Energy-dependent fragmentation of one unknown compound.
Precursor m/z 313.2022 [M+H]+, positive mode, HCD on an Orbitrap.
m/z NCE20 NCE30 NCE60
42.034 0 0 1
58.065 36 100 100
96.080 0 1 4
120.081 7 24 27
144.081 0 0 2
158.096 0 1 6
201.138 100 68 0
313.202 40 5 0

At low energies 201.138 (C13H17N2+) dominates the spectrum; 58.065 (C3H8N+) does so at high energies.
Question: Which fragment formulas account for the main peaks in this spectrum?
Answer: 201.138 C13H17N2+; 120.081 C8H10N+; 58.065 C3H8N+
Question: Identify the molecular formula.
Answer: C18H24N4O
Question: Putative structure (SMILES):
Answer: CC(C)c1noc(CN2CC3CN(c4ccccc4)CC3C2)n1
